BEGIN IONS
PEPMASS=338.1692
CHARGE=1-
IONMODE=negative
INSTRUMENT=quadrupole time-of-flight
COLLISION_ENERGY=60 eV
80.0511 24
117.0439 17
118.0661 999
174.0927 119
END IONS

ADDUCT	[M-H]-
NEUTRAL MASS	339.1758
CANDIDATE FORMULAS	C18H27FNO2P (+0.4 ppm), C17H23F2N3O2 (+1.9 ppm), C17H26FN3OS (-4.7 ppm); 32 CHNOPSFCl formulas within 10 ppm
FORMULA	C17H23F2N3O2
SMILES	CCC(=O)Nc1ccc(C(C)NC(=O)N(CC(F)F)C2CC2)cc1
NAME	N-[4-(1-{[cyclopropyl(2,2-difluoroethyl)carbamoyl]amino}ethyl)phenyl]propanamide
